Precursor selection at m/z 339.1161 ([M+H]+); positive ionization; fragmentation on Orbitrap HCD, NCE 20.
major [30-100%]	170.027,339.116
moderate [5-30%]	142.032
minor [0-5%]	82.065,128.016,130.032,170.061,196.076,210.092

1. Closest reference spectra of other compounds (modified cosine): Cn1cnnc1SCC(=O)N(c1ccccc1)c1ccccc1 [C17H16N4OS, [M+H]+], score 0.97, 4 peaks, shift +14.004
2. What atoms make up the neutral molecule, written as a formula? C19H18N2O2S
3. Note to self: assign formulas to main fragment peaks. 170.027 C7H8NO2S+; 142.032 C6H8NOS+
4. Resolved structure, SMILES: Cc1nc(SCC(=O)N(c2ccccc2)c2ccccc2)oc1C
